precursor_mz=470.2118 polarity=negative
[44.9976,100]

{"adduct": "[M+HCOO]-", "formula": "C24H31N3O2S", "smiles": "CN(C)C(=O)c1cc2c(s1)CCC(C(=O)NC1CCN(Cc3ccccc3)CC1)C2", "name": "N5-(1-BENZYLPIPERIDIN-4-YL)-N2,N2-DIMETHYL-4,5,6,7-TETRAHYDRO-1-BENZOTHIOPHENE-2,5-DICARBOXAMIDE", "instrument": "Orbitrap ID-X", "collision_energy": "NCE 20"}
